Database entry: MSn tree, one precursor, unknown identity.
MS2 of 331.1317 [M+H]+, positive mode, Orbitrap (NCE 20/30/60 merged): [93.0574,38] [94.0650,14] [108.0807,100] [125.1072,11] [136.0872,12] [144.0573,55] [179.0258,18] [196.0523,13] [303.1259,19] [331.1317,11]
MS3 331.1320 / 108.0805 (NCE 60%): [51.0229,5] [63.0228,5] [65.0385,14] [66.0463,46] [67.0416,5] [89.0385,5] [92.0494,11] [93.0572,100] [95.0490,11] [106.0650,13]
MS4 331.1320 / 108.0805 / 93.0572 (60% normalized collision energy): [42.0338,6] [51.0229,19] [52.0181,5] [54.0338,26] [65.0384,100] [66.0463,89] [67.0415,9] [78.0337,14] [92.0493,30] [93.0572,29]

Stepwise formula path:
C17H20ClN4O+, minus C10H10ClN3O gives C7H10N+, minus CH3 gives C6H7N+
1. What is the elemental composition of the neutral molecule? C17H19ClN4O
2. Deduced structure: Cn1nnc2c1CCC(NC(=O)C1CC1c1ccc(Cl)cc1)C2
